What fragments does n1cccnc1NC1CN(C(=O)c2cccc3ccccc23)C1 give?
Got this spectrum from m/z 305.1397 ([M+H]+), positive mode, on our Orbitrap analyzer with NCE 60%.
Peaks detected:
155.0496 | 1000; 155.0611 | 627; 134.0718 | 492; 145.0654 | 453; 97.0399 | 162; 108.0560 | 140; 106.0403 | 97; 96.0559 | 55; 127.0549 | 54; 107.0607 | 33; 152.0826 | 31; 103.0546 | 23
